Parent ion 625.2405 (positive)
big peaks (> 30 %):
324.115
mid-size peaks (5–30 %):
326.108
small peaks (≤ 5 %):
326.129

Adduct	[2M+Na]+
Formula	C16H19N3OS
Instrument	Bruker timsTOF Pro 2
Collision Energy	stepped 20/40/60 eV
Ccs	242.1
